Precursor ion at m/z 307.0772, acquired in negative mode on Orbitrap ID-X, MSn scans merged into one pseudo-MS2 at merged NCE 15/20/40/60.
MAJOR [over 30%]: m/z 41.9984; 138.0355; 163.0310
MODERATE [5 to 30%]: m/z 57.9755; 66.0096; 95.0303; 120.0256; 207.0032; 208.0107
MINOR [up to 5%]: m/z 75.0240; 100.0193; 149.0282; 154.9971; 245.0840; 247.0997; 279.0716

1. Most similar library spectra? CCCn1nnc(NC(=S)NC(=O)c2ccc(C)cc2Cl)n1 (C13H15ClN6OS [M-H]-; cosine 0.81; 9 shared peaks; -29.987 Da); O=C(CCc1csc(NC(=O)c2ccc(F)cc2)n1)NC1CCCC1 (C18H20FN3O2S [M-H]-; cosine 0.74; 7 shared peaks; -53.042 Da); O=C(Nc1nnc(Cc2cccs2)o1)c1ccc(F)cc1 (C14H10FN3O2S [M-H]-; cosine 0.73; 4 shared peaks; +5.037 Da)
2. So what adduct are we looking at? [M-H]-
3. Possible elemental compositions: C19H13FO3 (-1.3 ppm), C10H19ClF2O6 (+2.1 ppm), C14H13F5O2 (+2.9 ppm), C12H13FN6OS (-3.5 ppm), C10H16N2O9 (-3.6 ppm); 31 CHNOPSFCl formulas within 5 ppm
4. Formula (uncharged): C12H13FN6OS
5. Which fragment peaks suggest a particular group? 41.9984 = cyanate
6. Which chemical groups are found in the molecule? amide; benzene ring; aryl fluoride
7. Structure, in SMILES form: CCCn1nnc(NC(=S)NC(=O)c2ccc(F)cc2)n1
